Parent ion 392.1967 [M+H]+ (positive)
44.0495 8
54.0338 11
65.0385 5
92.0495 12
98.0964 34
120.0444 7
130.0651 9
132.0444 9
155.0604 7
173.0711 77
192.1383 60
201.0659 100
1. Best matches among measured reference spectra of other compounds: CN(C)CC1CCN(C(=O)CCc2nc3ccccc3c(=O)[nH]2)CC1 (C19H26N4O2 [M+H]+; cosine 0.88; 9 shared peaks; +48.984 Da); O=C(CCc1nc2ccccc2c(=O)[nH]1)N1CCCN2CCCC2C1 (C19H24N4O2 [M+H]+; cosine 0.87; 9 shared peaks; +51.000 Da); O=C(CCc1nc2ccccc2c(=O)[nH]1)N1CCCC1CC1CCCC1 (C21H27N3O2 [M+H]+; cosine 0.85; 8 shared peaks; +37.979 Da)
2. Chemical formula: C23H25N3O3
3. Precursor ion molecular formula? C23H26N3O3+
4. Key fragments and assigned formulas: 201.0659 C11H9N2O2+, 192.1383 C12H18NO+, 173.0711 C10H9N2O+, 120.0444 C7H6NO+, 98.0964 C6H12N+, 92.0495 C6H6N+, 54.0338 C3H4N+, 44.0495 C2H6N+
5. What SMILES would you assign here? O=C(CCc1nc2ccccc2c(=O)[nH]1)N1CCC(COc2ccccc2)CC1
6. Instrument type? Orbitrap ID-X, MSn scans merged into one pseudo-MS2
7. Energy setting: merged NCE 20/30/40/60
